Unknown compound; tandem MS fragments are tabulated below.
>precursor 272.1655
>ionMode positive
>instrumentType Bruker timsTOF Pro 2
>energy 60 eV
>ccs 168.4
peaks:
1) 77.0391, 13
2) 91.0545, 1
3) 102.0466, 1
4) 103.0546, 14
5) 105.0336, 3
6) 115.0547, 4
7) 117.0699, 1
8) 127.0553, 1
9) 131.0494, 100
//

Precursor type [M+H]+; M(neutral) = 272.1655 - 1.0073 = 271.1582 Da.
14 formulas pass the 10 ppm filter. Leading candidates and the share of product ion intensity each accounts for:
C8H23FN5O2P +3.3 ppm, 77%
C17H21NO2 +3.7 ppm, 100%
C12H22ClN5 +6.8 ppm, 82%
Since C17H21NO2 explains more fragment intensity than any rival, it was chosen (+3.7 ppm, RDBE 8).
Fragment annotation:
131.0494 C9H7O+, loss of C8H15NO
115.0547 C9H7+, loss of C8H15NO2
103.0546 C8H7+, loss of C9H15NO2
77.0391 C6H5+, loss of C11H17NO2; phenyl
Pieces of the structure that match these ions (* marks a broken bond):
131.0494 *Cc1cc2ccccc2o1
It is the C17H21NO2 compound drawn as O=C(CCc1cc2ccccc2o1)NC1CCCCC1.
